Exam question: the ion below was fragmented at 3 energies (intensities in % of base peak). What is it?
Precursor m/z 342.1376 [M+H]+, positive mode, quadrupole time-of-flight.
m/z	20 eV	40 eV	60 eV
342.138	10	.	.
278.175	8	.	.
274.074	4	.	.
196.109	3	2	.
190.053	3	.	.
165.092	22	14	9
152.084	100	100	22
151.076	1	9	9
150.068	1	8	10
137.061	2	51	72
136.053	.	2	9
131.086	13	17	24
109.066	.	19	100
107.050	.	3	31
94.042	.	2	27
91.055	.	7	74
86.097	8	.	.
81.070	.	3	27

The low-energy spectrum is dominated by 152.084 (C9H12O2+), the high-energy spectrum by 109.066 (C7H9O+).
Formula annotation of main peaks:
152.084 C9H12O2+; 150.068 C9H10O2+; 137.061 C8H9O2+; 109.066 C7H9O+; 107.050 C7H7O+; 94.042 C6H6O+; 91.055 C7H7+
Formula:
C16H23NO5S
Translate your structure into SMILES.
COc1cc(C)c(S(=O)(=O)CC(=O)NC2CCCC2)cc1OC
